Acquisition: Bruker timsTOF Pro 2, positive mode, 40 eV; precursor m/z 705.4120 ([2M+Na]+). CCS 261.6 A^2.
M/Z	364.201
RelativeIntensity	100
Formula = C20H27N3O2
Fragments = 364.201 C20H27N3NaO2+
